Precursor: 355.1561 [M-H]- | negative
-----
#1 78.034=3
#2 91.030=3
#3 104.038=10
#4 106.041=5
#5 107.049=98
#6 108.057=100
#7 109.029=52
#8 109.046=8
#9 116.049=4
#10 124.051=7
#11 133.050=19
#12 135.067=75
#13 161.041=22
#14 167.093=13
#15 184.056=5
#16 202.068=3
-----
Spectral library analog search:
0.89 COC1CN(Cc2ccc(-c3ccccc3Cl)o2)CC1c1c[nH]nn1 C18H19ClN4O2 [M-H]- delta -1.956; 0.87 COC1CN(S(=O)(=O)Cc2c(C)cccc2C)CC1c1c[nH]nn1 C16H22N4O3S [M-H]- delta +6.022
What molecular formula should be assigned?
C19H21FN4O2
Proposed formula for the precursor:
C19H20FN4O2-
Exercise: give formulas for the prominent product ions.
135.067 C6H7N4-; 108.057 C5H6N3-; 107.049 C7H7O-
Report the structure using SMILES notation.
COC1CN(Cc2ccc(-c3ccc(F)cc3C)o2)CC1c1c[nH]nn1
Name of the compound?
4-[(3S,4S)-1-{[5-(4-fluoro-2-methylphenyl)furan-2-yl]methyl}-4-methoxypyrrolidin-3-yl]-1H-1,2,3-triazole
Which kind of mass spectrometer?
Bruker timsTOF Pro 2
Energy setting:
60 eV
CCS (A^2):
192.8
